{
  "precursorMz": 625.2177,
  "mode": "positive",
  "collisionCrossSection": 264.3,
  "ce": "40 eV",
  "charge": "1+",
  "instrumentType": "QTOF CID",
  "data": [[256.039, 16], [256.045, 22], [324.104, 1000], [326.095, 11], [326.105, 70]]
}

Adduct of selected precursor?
[2M+Na]+
What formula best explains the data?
C17H19NO2S
For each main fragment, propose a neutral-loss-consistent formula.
324.104 C17H19NNaO2S+
Please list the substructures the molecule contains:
sulfonamide; benzene ring
Annotation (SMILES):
CC(NS(=O)(=O)c1ccc(-c2ccccc2)cc1)C1CC1
